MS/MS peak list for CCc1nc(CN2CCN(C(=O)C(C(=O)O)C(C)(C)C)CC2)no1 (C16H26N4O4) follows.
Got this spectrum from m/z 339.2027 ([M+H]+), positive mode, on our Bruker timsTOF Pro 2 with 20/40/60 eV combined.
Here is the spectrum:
# short, 0-5%
97.076, 141.102, 179.155, 321.193
# medium, 5-30%
197.165, 241.155, 167.087, 339.204, 70.065, 98.084
# tall, 30-100%
197.140, 99.092
